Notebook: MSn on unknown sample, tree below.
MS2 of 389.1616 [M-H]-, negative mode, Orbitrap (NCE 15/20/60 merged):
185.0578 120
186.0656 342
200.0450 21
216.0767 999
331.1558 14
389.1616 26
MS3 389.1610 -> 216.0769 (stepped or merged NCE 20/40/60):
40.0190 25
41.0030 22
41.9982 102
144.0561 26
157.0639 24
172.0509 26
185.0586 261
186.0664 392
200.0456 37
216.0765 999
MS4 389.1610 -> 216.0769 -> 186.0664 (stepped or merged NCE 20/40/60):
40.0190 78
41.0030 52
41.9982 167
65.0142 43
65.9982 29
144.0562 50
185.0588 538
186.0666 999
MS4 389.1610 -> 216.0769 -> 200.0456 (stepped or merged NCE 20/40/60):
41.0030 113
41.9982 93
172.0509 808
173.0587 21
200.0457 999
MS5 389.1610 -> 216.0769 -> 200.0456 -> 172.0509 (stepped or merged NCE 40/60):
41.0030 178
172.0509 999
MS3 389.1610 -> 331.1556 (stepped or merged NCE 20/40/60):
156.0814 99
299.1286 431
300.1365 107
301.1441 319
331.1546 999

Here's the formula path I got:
C22H21N4O3- -(C11H11NO)-> C11H10N3O2- -(CH2O)-> C10H8N3O-
C22H21N4O3- -(C11H11NO)-> C11H10N3O2- -(CH4)-> C10H6N3O2- -(CO)-> C9H6N3O-
C22H21N4O3- -(C2H2O2)-> C20H19N4O-
{"formula": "C22H22N4O3", "smiles": "COCc1cc(=O)n(CC(=O)Nc2ccc3c(c2)CCC3)c(-c2ccncc2)n1"}
